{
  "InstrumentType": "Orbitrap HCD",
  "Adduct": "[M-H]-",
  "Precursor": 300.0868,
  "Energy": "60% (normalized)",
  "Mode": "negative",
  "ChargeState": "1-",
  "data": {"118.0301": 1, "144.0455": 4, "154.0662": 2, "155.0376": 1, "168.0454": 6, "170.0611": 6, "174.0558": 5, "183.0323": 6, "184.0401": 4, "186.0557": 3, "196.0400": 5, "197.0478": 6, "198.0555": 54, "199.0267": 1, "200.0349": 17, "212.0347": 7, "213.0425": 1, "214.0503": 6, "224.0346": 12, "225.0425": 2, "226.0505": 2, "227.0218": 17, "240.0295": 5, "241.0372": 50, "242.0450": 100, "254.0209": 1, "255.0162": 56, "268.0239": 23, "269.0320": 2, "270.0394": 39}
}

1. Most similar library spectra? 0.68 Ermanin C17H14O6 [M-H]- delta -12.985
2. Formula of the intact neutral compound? C16H15NO5
3. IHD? 10
4. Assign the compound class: Benzoquinolines
5. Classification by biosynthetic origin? Alkaloids; Anthranilic acid alkaloids
6. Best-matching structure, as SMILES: COc1cc2c(c(O)c1OC)c(=O)c1cccc(O)c1n2C
7. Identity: 1,5-dihydroxy-2,3-dimethoxy-10-methyl-9-acridone
